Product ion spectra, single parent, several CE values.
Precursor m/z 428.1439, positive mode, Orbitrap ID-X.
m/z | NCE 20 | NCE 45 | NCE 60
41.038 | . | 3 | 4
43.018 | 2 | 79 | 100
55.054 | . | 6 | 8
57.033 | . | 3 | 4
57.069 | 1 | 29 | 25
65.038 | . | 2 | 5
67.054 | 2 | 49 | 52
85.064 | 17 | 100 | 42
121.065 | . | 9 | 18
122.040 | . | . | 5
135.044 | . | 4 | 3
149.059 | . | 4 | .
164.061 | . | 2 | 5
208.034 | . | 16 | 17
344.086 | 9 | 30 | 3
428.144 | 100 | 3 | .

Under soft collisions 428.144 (C22H23FN3O3S+) leads; under hard collisions 43.018 (C2H3O+) leads.
Adduct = [M+H]+
Fragments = 344.086 C17H15FN3O2S+; 208.034 C9H7FN3S+; 121.065 C8H9O+; 85.064 C5H9O+; 67.054 C5H7+; 57.069 C4H9+; 43.018 C2H3O+
Formula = C22H22FN3O3S
Smiles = COc1cccc(C(=O)CSc2nnc(-c3ccc(F)cc3)n2CC2CCCO2)c1
